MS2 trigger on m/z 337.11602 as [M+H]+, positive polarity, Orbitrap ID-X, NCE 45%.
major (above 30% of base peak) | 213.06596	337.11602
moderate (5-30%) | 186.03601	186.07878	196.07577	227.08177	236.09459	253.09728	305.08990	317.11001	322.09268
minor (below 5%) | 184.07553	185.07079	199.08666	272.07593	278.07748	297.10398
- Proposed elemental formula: C17H15F3N2O2
- Output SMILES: COc1ccc(-c2cccnc2)cc1NC(=O)C1(C(F)(F)F)CC1
